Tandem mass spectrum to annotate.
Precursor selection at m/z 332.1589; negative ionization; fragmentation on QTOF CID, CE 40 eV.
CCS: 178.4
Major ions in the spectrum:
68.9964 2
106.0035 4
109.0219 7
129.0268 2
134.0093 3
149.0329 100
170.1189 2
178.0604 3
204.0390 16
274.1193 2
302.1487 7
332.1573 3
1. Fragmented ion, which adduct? [M-H]-
2. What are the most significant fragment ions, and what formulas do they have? 302.1487 C14H19F3N3O-; 204.0390 C7H5F3N3O-; 178.0604 C6H7F3N3-; 149.0329 C5H4F3N2-; 134.0093 C4HF3N2-
3. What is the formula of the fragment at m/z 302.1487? C14H19F3N3O-
4. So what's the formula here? C15H22F3N3O2
5. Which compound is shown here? N-{[1-methyl-3-(trifluoromethyl)-1H-pyrazol-4-yl]methyl}-2-(propan-2-yl)oxane-3-carboxamide
6. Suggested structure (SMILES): CC(C)C1OCCCC1C(=O)NCc1cn(C)nc1C(F)(F)F
